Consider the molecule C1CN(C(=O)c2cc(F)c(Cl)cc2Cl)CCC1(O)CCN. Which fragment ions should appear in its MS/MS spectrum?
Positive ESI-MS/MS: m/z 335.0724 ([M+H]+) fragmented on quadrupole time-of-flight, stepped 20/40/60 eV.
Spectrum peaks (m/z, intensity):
**minor (up to 5%)** 207.9730 [C7H5Cl2FNO+]
**intermediate (5 to 30%)** 317.0623 [C14H16Cl2FN2O+],219.9726 [C8H5Cl2FNO+],162.9518 [C6H2Cl2F+]
**dominant (over 30%)** 288.0360 [C13H13Cl2FNO+],190.9466 [C7H2Cl2FO+]
Collision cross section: 200.8
